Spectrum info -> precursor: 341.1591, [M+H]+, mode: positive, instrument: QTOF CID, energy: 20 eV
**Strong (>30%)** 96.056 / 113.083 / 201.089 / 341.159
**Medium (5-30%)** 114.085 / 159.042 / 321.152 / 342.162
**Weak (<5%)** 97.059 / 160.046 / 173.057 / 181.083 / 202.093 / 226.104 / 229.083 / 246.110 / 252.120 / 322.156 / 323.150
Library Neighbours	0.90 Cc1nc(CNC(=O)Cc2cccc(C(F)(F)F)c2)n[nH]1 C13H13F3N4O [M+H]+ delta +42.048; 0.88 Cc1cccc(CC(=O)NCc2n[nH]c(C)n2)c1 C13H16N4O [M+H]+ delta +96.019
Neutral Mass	340.1511
Formula	C16H19F3N4O
Neutral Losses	FH (hydrogen fluoride) to 321.152
Groups	amide; benzene ring; trifluoromethyl
Smiles	CCC(Cc1ccc(C(F)(F)F)cc1)C(=O)NC(C)c1nc[nH]n1
